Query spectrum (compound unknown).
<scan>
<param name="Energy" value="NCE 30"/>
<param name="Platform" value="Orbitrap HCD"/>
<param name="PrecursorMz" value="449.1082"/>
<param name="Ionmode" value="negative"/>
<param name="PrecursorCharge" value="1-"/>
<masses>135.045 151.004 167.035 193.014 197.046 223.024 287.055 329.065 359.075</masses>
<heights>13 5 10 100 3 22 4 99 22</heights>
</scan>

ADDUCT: [M-H]-
FORMULA: C21H22O11
SMILES: O=C1CC(c2ccc(O)c(O)c2)Oc2cc(O)c(C3OC(CO)C(O)C(O)C3O)c(O)c21
